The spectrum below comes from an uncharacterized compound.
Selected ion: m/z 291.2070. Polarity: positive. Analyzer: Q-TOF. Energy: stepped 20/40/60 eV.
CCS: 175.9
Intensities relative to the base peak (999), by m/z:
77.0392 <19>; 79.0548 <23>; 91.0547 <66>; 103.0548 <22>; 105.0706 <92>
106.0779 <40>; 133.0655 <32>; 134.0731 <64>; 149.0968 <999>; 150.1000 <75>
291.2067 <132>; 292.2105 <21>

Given [M+H]+, one obtains M = 291.2070 - 1.0073 = 290.1997 Da.
Filtering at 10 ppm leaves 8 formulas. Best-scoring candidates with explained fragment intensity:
C17H26N2O2 +1.0 ppm, 93%
C10H26N8S -1.3 ppm, 4%
C14H27FN2O3 -2.9 ppm, 5%
C12H27ClN6 +4.0 ppm, 75%
C10H23FN8O +6.3 ppm, 9%
Taking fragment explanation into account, C17H26N2O2 ranks highest (+1.0 ppm; RDBE 6).
Reading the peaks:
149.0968 C10H13O+, loss of C7H14N2O
134.0731 C9H10O+, loss of C8H17N2O
106.0779 C8H10+, loss of C9H17N2O2
105.0706 C8H9+, loss of C9H18N2O2
91.0547 C7H7+, loss of C10H20N2O2; benzyl/tropylium
Putative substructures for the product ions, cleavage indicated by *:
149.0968 *Cc1cc(C)c(OC)c(C)c1
134.0731 *c1cc(C)c(OC)c(C)c1
106.0779 *c1cc(C)c(*)c(C)c1
105.0706 *c1cc(C)c(*)c(C)c1
The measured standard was 3-amino-N-[(4-methoxy-3,5-dimethylphenyl)methyl]-N-methylcyclopentane-1-carboxamide (C17H26N2O2), SMILES COc1c(C)cc(CN(C)C(=O)C2CCC(N)C2)cc1C.
